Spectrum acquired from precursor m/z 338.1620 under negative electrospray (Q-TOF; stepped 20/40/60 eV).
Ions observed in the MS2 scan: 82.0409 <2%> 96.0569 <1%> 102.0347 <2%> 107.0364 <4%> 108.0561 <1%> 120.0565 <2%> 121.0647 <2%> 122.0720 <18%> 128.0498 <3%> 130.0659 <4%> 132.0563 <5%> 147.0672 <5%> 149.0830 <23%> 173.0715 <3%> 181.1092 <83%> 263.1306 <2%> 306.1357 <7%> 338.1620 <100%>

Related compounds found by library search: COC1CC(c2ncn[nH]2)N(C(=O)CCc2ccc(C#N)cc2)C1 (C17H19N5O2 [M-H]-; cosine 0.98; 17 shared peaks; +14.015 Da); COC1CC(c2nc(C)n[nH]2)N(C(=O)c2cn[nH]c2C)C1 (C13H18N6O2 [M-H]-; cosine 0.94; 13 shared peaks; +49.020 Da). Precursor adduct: [M-H]-. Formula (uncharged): C18H21N5O2. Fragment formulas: 181.1092 C8H13N4O-; 149.0830 C7H9N4-; 122.0720 C6H8N3-. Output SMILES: COC1CC(c2nc(C)n[nH]2)N(C(=O)CCc2ccc(C#N)cc2)C1.
